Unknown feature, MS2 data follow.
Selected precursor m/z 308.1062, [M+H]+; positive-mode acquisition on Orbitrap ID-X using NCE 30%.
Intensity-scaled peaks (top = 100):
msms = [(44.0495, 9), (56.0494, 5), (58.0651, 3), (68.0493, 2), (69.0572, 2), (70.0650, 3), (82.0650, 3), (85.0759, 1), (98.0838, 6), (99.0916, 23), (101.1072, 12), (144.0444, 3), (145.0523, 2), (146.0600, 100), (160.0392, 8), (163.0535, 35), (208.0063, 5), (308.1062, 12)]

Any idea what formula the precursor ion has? C14H18N3O3S+
Formula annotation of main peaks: 208.0063 C9H6NO3S+, 163.0535 C5H11N2O2S+, 146.0600 C9H8NO+, 101.1072 C5H13N2+, 99.0916 C5H11N2+, 98.0838 C5H10N2+, 56.0494 C3H6N+, 44.0495 C2H6N+
Elemental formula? C14H17N3O3S
RDB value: 8
Structural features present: secondary amine; sulfonamide; benzene ring; pyridine
Putative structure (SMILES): c1c[nH]c(=O)c2cccc(S(=O)(=O)N3CCCNCC3)c12
Common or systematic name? Hydroxyfasudil
